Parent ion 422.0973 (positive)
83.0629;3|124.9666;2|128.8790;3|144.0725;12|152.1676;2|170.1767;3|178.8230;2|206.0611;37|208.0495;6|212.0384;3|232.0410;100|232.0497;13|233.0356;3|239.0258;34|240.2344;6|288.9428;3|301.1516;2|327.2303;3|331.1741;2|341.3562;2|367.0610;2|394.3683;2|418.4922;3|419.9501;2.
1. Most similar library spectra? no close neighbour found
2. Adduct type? [M+Na]+
3. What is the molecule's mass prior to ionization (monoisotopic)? 399.1075
4. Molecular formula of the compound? C20H21N3O2S2
5. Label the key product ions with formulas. 239.0258 C11H8N2NaOS+, 232.0410 C10H11NNaO2S+, 212.0384 C10H9N2NaS+, 206.0611 C9H13NNaOS+
6. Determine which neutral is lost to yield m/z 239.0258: C9H13NOS
7. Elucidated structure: Cc1ccccc1-c1cnc(NC(=O)NC(CS(C)=O)c2ccccc2)s1
8. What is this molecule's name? 1-(2-methanesulfinyl-1-phenylethyl)-3-[5-(2-methylphenyl)-1,3-thiazol-2-yl]urea
9. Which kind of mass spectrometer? Bruker timsTOF Pro 2
10. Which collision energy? 40 eV
11. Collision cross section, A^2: 210.5
